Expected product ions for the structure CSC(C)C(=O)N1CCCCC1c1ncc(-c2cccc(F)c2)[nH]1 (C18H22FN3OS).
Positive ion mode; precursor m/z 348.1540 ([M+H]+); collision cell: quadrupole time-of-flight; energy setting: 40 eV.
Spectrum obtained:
```text
229.114 Th / 100 <C14H14FN2+>,
163.067 Th / 51 <C9H8FN2+>,
84.081 Th / 29 <C5H10N+>,
177.083 Th / 24 <C10H10FN2+>,
215.098 Th / 23 <C13H12FN2+>,
246.141 Th / 15 <C14H17FN3+>,
256.125 Th / 14 <C15H15FN3+>,
75.027 Th / 13 <C3H7S+>,
202.090 Th / 11 <C12H11FN2+>,
201.083 Th / 8 <C12H10FN2+>,
175.067 Th / 8 <C10H8FN2+>,
348.155 Th / 7 <C18H23FN3OS+>,
136.056 Th / 7,
176.074 Th / 5 <C10H9FN2+>,
189.083 Th / 4 <C11H10FN2+>,
213.083 Th / 3 <C13H10FN2+>,
227.099 Th / 3 <C14H12FN2+>,
217.114 Th / 3 <C13H14FN2+>,
200.075 Th / 2 <C12H9FN2+>
```
CCS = 182.3
